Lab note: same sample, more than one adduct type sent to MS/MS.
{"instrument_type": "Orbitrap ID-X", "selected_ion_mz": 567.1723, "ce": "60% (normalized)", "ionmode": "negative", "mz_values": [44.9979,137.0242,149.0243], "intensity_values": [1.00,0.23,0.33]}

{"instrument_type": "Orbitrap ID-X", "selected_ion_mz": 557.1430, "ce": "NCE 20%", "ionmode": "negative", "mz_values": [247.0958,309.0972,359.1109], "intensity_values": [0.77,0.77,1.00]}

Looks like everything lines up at 522.1741 from 567.1723 as [M+HCOO]-; 522.1736 from 557.1430 as [M+Cl]- neutral.
Question: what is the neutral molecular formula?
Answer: C25H30O12
Question: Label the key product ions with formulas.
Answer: from the [M+Cl]- precursor, 309.0972 C15H17O7-
Question: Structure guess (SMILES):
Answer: COC(=O)c1c(C)cc(OC(=O)c2c(C)cc(OC)cc2OC)cc1OC1OC(CO)C(O)C(O)C1O
